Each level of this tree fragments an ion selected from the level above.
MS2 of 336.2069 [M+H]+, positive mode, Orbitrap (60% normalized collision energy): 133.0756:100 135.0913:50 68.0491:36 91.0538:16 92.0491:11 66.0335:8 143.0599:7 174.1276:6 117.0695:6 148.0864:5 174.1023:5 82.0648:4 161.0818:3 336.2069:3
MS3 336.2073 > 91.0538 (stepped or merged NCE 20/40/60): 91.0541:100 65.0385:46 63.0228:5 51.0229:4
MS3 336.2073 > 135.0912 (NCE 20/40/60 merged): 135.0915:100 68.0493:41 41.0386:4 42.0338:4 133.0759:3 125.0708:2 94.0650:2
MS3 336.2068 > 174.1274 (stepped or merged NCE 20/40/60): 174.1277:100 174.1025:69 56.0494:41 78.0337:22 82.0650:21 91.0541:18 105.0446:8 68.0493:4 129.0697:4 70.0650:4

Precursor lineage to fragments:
C21H26N3O+ -(C14H19N3O)-> C7H7+
C21H26N3O+ -(C13H15NO)-> C8H11N2+
C21H26N3O+ -(C9H10N2O)-> C12H16N+
Question: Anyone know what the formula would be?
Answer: C21H25N3O
Question: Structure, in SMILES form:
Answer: Cc1cc(C(=O)N2CCC(Cc3ccccc3)CC2)nc(C2CC2)n1
